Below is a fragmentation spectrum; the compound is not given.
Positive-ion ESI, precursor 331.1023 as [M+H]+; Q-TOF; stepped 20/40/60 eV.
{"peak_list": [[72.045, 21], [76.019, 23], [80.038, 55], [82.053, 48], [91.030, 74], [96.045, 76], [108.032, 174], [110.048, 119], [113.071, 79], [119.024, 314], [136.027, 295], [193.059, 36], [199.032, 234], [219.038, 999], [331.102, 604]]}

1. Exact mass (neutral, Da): 330.0940
2. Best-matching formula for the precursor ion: C13H14F3N4O3+
3. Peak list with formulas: 219.038 C8H6F3N2O2+; 199.032 C8H5F2N2O2+; 193.059 C7H8F3N2O+; 136.027 C6H4N2O2+; 119.024 C6H3N2O+; 113.071 C5H9N2O+; 108.032 C5H4N2O+; 82.053 C4H6N2+
4. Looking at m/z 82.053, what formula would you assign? C4H6N2+
5. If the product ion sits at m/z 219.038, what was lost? C5H8N2O
6. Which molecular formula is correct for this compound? C13H13F3N4O3
7. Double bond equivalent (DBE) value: 8
8. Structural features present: urea, pyridine, trifluoromethyl
9. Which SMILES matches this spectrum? FC(F)(F)COc1ccc(NC(=O)NCc2cc(C)no2)cn1
